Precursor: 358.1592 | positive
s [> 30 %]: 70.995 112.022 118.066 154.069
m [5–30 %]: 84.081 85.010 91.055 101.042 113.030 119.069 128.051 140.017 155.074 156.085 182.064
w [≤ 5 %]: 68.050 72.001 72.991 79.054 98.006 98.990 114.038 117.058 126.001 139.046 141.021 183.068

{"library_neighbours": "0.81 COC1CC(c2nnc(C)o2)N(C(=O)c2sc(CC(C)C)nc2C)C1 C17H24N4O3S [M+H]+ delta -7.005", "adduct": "[M+H]+", "candidate_formulas": "C11H25ClFN7OS (+1.5 ppm), C19H23N3O2S (+2.3 ppm), C12H28N3O5PS (+8.9 ppm); 66 CHNOPSFCl formulas within 10 ppm", "formula": "C19H23N3O2S", "smiles": "N1(C(=O)c2sc(CC(C)C)nc2C)c2ccccc2CC1C(=O)NC", "instrument": "Bruker timsTOF Pro 2", "collision_energy": "60 eV", "ccs": "186.9"}
